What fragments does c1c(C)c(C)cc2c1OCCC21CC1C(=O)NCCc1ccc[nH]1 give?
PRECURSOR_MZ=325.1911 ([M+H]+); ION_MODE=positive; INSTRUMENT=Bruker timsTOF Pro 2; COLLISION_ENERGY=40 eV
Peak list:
| Peak m/z | Relative | ion |
| ----- | ----- | ----- |
| 215.108 | 30 | C14H15O2+ |
| 200.084 | 100 | C13H12O2+ |
| 197.097 | 4 | C14H13O+ |
| 187.113 | 16 | C13H15O+ |
| 185.061 | 12 | C12H9O2+ |
| 182.073 | 5 | C13H10O+ |
| 172.089 | 12 | C12H12O+ |
| 169.102 | 2 | C13H13+ |
| 159.118 | 5 | C12H15+ |
| 159.081 | 8 | C11H11O+ |
| 144.094 | 2 | C11H12+ |
| 94.066 | 61 | C6H8N+ |
| 93.058 | 2 | C6H7N+ |
